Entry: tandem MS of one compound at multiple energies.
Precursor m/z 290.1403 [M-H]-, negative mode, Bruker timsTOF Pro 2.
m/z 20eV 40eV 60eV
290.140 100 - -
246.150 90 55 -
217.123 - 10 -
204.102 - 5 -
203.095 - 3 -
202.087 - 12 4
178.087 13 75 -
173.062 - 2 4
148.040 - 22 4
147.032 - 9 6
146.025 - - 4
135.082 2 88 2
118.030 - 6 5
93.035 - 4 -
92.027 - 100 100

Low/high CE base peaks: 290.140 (C16H20NO4-) / 92.027 (C6H4O-).
{"fragments": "246.150 C15H20NO2-, 217.123 C14H17O2-, 202.087 C12H12NO2-, 178.087 C10H12NO2-, 148.040 C8H6NO2-, 135.082 C9H11O-, 92.027 C6H4O-", "formula": "C16H21NO4", "smiles": "c1(OCCC)cccc(C(=O)N2CCC(C)(C(=O)O)C2)c1"}
